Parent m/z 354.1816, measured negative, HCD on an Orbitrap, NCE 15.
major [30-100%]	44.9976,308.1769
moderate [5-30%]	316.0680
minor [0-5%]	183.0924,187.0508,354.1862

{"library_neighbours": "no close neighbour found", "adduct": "[M+HCOO]-", "neutral_mass": "309.1841", "formula": "C19H23N3O", "fragments": "308.1769 C19H22N3O-; 183.0924 C12H11N2-", "smiles": "O=C(Nc1ccc(Nc2ccccc2)cc1)NC1CCCCC1"}
